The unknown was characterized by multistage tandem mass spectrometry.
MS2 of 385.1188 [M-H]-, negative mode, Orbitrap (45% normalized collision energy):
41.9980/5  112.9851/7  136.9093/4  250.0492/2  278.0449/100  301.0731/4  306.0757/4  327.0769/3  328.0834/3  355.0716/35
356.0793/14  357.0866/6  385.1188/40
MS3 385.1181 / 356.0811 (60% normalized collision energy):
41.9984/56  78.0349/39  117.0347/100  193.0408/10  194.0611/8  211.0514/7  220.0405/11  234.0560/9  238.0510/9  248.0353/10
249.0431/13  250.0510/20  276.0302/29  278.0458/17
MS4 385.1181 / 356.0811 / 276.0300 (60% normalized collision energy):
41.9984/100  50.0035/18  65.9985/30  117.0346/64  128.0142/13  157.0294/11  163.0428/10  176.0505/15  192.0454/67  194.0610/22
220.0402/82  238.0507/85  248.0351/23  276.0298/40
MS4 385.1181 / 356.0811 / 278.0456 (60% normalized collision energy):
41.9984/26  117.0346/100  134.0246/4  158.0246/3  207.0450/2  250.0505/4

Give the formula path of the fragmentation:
C23H17N2O4-, minus C2H5 gives C21H12N2O4-, minus C5H6N gives C16H6NO4-
C23H17N2O4-, minus C2H5 gives C21H12N2O4-, minus C5H4N gives C16H8NO4-
Question: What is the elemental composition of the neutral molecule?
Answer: C23H18N2O4
Question: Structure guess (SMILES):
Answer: CCOc1ccccc1-c1cc(=O)c2ccc(NC(=O)c3ccncc3)cc2o1
